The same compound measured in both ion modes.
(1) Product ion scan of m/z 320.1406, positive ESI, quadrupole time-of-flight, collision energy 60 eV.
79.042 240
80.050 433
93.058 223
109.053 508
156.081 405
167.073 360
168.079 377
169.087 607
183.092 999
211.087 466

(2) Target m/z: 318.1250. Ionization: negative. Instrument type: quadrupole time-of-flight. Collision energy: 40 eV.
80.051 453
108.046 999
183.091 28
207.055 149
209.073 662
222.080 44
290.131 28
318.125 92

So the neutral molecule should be 319.1333 from 320.1406 as [M+H]+; 319.1323 from 318.1250 as [M-H]-.
{"formula": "C19H17N3O2", "fragments": "from the [M+H]+ precursor, 211.087 C13H11N2O+; 183.092 C12H11N2+; 169.087 C12H11N+; 109.053 C6H7NO+; 80.050 C5H6N+", "smiles": "Cn1ccc(C(=O)Nc2ccc(Cc3ccncc3)cc2)cc1=O"}
